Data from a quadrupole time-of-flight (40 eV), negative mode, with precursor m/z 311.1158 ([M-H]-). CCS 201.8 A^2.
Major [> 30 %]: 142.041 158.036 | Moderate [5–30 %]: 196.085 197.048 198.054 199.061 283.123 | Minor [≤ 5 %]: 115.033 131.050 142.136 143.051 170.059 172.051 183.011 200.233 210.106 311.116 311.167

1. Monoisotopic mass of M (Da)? 312.1222
2. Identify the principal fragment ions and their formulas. 283.123 C15H15N4O2-; 197.048 C10H5N4O-; 158.036 C8H4N3O-; 115.033 C7H3N2-
3. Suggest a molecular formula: C16H16N4O3
4. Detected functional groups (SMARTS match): amide; benzene ring; imidazole
5. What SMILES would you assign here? O=C(Nc1cccc2[nH]cnc12)c1coc(C2CCOCC2)n1
